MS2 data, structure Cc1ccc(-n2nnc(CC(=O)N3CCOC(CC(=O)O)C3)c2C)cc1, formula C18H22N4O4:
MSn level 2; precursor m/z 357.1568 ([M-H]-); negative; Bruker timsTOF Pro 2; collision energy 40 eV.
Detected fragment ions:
(186.0915 153)
(158.0985 149)
(156.0838 175)
(146.0948 156)
(144.0663 999)
Ion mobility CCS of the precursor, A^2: 195.3
